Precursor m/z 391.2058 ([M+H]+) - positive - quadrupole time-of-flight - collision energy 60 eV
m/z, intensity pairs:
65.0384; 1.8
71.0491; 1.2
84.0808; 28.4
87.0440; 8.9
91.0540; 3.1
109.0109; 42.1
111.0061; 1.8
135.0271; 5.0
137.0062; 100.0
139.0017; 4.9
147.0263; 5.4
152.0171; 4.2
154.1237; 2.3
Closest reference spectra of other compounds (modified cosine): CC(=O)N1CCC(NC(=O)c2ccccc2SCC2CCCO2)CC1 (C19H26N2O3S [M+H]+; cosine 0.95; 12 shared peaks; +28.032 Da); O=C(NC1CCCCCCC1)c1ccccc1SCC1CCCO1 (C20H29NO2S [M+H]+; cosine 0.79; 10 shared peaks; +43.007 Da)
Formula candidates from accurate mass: C21H30N2O3S (+2.1 ppm), C18H28F6O2 (-2.1 ppm), C19H32FO5P (+3.5 ppm); 80 CHNOPSFCl formulas within 10 ppm
Which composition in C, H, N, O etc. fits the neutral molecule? C21H30N2O3S
In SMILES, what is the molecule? CC(C)C(=O)N1CCC(NC(=O)c2ccccc2SCC2CCCO2)CC1
